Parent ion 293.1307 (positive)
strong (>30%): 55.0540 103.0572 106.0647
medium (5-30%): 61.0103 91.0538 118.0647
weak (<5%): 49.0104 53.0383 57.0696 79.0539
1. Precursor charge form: [M+H]+
2. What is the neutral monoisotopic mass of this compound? 292.1245
3. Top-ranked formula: C15H20N2O2S
4. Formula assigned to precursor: C15H21N2O2S+
5. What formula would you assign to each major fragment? 118.0647 C8H8N+, 106.0647 C7H8N+, 103.0572 C5H11S+, 91.0538 C7H7+, 61.0103 C2H5S+, 55.0540 C4H7+
6. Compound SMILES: CSCC(C)(C)C(=O)N1CC(=O)Nc2ccccc2C1
7. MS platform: Orbitrap ID-X
8. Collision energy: NCE 60%
